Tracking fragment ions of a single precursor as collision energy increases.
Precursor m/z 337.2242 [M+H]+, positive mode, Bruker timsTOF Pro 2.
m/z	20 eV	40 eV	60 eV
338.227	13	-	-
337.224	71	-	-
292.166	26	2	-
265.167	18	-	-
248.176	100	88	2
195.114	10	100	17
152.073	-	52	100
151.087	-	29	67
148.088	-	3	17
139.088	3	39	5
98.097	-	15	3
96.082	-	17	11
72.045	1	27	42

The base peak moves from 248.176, C14H22N3O+, at the lowest energy to 152.073, C8H10NO2+, at the highest.
- Peak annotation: 292.166 C15H22N3O3+; 265.167 C13H21N4O2+; 248.176 C14H22N3O+; 195.114 C10H15N2O2+; 152.073 C8H10NO2+; 151.087 C8H11N2O+; 148.088 C8H10N3+; 139.088 C7H11N2O+
- Write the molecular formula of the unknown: C17H28N4O3
- Enter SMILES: O=C(c1cc(C(C)(C)C)on1)N1CCN(C(=O)N(C)C)CC1(C)C
